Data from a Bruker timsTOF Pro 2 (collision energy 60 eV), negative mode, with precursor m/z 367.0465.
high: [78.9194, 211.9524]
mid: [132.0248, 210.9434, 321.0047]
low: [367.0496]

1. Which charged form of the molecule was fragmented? [M-H]-
2. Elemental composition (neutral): C16H18BrFN2O2
3. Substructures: amide; alcohol; benzene ring; indole; piperidine; aryl fluoride; aryl bromide
4. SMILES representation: CC1C(CO)CCCN1C(=O)c1cc2c(F)cc(Br)cc2[nH]1
